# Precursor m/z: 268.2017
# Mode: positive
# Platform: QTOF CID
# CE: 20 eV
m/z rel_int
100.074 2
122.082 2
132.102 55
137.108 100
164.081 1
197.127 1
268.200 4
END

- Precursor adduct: [M+H]+
- Formulas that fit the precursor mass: C14H25N3O2 (-0.9 ppm), C7H25N9S (-3.5 ppm), C7H22FN9O (+4.8 ppm), C11H26FN3O3 (-5.2 ppm), C12H24F3N3 (+8.2 ppm); 7 CHNOPSFCl formulas within 10 ppm
- What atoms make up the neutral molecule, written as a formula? C14H25N3O2
- Assign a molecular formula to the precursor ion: C14H26N3O2+
- Peak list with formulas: 137.108 C8H13N2+; 132.102 C6H14NO2+
- Canonical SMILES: COCC1CN(Cc2c[nH]nc2C(C)(C)C)CCO1
- Assigned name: 4-[(3-tert-butyl-1H-pyrazol-4-yl)methyl]-2-(methoxymethyl)morpholine
